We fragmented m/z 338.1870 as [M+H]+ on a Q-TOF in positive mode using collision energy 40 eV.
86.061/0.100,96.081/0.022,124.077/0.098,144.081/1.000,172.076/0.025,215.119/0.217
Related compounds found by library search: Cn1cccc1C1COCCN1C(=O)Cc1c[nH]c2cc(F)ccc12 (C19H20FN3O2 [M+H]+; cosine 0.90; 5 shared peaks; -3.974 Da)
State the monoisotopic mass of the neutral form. 337.1790
Provide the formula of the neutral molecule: C20H23N3O2
Structure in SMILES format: [nH]1cc(CC(=O)N2CCOCC2c2cccn2C)c2cccc(C)c12
